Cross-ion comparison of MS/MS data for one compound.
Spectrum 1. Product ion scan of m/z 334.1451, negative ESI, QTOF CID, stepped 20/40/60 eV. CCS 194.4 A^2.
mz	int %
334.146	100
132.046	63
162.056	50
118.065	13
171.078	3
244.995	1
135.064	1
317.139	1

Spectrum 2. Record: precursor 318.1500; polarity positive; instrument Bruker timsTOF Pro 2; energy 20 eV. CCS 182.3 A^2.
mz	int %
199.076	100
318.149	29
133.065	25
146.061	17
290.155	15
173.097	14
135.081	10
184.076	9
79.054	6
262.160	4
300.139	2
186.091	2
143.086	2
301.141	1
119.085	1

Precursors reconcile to 335.1524 from 334.1451 as [M-H]-, 335.1533 from 318.1500 as [M+H-H2O]+.
formula	C21H21NO3
fragments	from the [M+H-H2O]+ precursor, 290.155 C20H20NO+, 199.076 C13H11O2+, 173.097 C12H13O+, 146.061 C9H8NO+, 133.065 C9H9O+
smiles	c1cc(C(=O)Nc2cc(CO)ccc2C)oc1-c1ccc(CC)cc1
name	5-(4-ethylphenyl)-N-[5-(hydroxymethyl)-2-methylphenyl]furan-2-carboxamide
